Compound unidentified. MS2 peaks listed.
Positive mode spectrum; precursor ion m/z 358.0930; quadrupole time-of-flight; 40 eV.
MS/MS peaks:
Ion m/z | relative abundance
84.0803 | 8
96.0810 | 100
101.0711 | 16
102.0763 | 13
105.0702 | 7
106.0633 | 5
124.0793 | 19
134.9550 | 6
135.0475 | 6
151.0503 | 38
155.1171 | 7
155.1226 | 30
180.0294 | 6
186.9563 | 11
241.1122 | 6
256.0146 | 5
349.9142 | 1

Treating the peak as [M+H]+ leaves a neutral of 358.0930 - 1.0073 = 357.0857 Da.
The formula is C15H21BrFN3O (+1.5 ppm, RDBE 6).
Fragment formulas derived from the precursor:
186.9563 C7H5BrF+, loss of C8H17N3O
155.1171 C8H15N2O+, loss of C7H7BrFN
135.0475 C8H6FN+, loss of C7H16BrN2O
106.0633 C7H8N+, loss of C8H14BrFN2O
101.0711 C4H9N2O+, loss of C11H13BrFN
96.0810 C6H10N+, loss of C9H12BrFN2O
84.0803 C5H10N+, loss of C10H12BrFN2O; tetrahydropyridinium (piperidine type)
Bond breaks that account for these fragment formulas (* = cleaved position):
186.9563 *Cc1ccc(Br)cc1F
155.1171 *C1CCN(CC(=O)NC)CC1
96.0810 *CN1CCC(*)CC1
84.0803 *C1CCN(*)CC1
Answer: C15H21BrFN3O, CNC(=O)CN1CCC(NCc2ccc(Br)cc2F)CC1
